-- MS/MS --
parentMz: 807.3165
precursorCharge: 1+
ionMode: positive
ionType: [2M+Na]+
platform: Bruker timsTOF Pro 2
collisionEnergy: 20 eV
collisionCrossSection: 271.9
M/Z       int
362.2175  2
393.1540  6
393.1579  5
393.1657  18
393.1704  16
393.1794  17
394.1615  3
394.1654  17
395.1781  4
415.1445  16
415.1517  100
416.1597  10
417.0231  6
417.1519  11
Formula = C16H28N2O7S
